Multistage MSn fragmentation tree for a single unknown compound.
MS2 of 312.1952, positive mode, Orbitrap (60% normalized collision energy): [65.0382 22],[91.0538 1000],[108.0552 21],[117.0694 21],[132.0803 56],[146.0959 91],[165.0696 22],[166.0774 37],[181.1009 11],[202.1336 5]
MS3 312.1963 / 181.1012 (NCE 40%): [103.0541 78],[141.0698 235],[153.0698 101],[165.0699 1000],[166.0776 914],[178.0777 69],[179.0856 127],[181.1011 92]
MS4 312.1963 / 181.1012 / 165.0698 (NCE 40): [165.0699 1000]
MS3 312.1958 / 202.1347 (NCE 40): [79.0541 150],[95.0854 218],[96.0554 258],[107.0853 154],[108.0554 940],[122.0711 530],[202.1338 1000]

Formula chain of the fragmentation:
C20H26NO2+, minus C6H13NO2 gives C14H13+, minus CH4 gives C13H9+
C20H26NO2+, minus C6H8NO gives C14H18O+
1. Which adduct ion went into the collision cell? [M+H]+
2. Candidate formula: C20H25NO2
3. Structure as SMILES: CC(C)CC(C(=O)O)N(Cc1ccccc1)Cc1ccccc1
4. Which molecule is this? N,N-dibenzylleucine
